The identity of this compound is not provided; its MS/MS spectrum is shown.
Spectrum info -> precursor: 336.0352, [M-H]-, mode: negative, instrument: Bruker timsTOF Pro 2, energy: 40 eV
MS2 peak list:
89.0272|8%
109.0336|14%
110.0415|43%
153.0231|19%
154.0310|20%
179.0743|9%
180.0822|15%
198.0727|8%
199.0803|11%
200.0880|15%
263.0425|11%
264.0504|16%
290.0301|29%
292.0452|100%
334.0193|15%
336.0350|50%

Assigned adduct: [M-H]-. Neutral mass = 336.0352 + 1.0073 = 337.0425 Da.
Candidates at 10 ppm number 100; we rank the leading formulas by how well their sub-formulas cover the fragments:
C15H12FNO5S +1.3 ppm, 100%
C8H18ClFN3O4PS -1.0 ppm, 94%
C13H14F3NO2S2 +2.0 ppm, 90%
C14H10F2N3O3P -0.9 ppm, 87%
We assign C15H12FNO5S, which fits the MS/MS peaks best (+1.3 ppm; RDBE = 10).
MS2 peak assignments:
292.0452 C14H11FNO3S-, loss of carbon dioxide (CO2)
290.0301 C14H9FNO3S-, loss of formic acid (or H2O + CO) (CH2O2)
264.0504 C13H11FNO2S-, loss of C2O3
263.0425 C13H10FNO2S-, loss of C2HO3
154.0310 C7H5FNO2-, loss of C8H6O3S
110.0415 C6H5FN-, loss of C9H6O5S
89.0272 C6H3N-, loss of C9H8FO5S
Assign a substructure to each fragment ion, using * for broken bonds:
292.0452 *c1ccc(NS(=O)(=O)c2ccc3c(c2)COC3)c(F)c1
290.0301 *c1ccc(NS(=O)(=O)c2ccc3c(c2)COC3)c(F)c1
154.0310 *Nc1ccc(C(=O)O)cc1F
110.0415 *Nc1ccc(*)cc1F
The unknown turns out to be 4-(1,3-dihydro-2-benzofuran-5-sulfonamido)-3-fluorobenzoic acid; its formula is C15H12FNO5S and its SMILES is O=C(O)c1ccc(NS(=O)(=O)c2ccc3c(c2)COC3)c(F)c1.
